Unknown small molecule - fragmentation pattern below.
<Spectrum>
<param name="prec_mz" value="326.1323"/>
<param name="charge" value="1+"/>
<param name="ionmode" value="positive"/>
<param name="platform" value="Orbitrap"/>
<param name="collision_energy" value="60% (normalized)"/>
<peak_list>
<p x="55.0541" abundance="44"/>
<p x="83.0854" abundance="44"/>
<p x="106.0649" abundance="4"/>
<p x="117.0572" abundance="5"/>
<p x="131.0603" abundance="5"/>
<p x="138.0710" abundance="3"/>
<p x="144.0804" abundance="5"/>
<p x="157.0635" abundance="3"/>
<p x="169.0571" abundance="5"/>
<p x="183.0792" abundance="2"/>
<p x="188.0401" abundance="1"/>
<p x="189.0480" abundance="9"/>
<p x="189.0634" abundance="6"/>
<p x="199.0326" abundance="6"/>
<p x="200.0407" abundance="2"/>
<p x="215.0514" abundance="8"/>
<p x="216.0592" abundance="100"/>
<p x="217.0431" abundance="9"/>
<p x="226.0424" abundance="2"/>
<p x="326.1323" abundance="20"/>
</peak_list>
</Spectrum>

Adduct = [M+H]+
Formula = C18H19N3OS
Groups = amide, benzene ring, imidazole, thiazole
Smiles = O=C(Nc1ccc(-c2cn3ccsc3n2)cc1)C1CCCCC1
